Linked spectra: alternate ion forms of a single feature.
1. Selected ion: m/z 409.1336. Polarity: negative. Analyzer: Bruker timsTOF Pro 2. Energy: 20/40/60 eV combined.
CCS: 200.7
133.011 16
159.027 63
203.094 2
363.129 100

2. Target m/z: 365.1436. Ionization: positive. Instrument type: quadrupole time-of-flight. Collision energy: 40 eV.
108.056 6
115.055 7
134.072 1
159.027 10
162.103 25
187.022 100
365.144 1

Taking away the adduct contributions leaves 364.1354 from 409.1336 as [M+HCOO]-, 364.1363 from 365.1436 as [M+H]+.
formula	C20H20N4OS
fragments	from the [M+HCOO]- precursor, 363.129 C20H19N4OS-; 159.027 C10H7S-
smiles	O=C(NCC1CCCN1c1cccnn1)c1cscc1-c1ccccc1
